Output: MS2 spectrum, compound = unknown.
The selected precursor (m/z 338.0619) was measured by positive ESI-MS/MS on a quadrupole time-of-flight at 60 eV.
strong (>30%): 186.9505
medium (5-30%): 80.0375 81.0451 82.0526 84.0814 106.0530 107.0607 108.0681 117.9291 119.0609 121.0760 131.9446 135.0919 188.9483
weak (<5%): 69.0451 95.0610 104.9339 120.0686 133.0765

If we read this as [M+H]+, the neutral should be 338.0619 - 1.0073 = 337.0546 Da.
Allowing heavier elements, C13H16BrN5O fits at +2.4 ppm (RDBE 8).
Candidate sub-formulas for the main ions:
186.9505 C5H4BrN2O+, loss of C8H13N3
119.0609 C7H7N2+, loss of C6H10BrN3O
107.0607 C6H7N2+, loss of C7H10BrN3O
81.0451 C4H5N2+, loss of C9H12BrN3O
80.0375 C4H4N2+, loss of C9H13BrN3O
Answer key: 1-(4-bromo-1-methyl-1H-pyrazole-5-carbonyl)-2-(1H-imidazol-2-yl)piperidine (C13H16BrN5O); SMILES Cn1ncc(Br)c1C(=O)N1CCCCC1c1ncc[nH]1
